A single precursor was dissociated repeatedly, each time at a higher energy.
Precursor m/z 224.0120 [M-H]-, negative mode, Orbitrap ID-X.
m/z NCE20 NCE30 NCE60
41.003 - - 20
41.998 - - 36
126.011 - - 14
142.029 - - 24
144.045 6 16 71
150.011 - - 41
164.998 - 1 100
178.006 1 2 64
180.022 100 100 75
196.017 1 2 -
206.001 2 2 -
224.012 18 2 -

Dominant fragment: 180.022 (C9H7ClNO-) at low energy, 164.998 (C8H4ClNO-) at high energy.
Q: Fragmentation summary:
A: 180.022 C9H7ClNO-, 178.006 C9H5ClNO-, 164.998 C8H4ClNO-, 150.011 C8H5ClN-, 144.045 C9H6NO-, 142.029 C9H4NO-, 126.011 C6H5ClN-, 41.998 CNO-
Q: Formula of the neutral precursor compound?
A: C10H8ClNO3
Q: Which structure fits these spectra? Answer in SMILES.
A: O=C(O)CC1C(=O)Nc2ccc(Cl)cc21
